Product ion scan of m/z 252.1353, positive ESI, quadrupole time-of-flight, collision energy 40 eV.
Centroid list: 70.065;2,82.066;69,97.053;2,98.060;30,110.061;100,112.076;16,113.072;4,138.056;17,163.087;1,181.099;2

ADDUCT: [M+H]+
FRAGMENTS: 138.056 C7H8NO2+, 112.076 C6H10NO+, 110.061 C6H8NO+, 98.060 C5H8NO+, 82.066 C5H8N+
FORMULA: C12H17N3O3
SMILES: CCc1nc(C)c(C(=O)NC2CCN(C)C2=O)o1
NAME: 2-ethyl-4-methyl-N-(1-methyl-2-oxopyrrolidin-3-yl)-1,3-oxazole-5-carboxamide
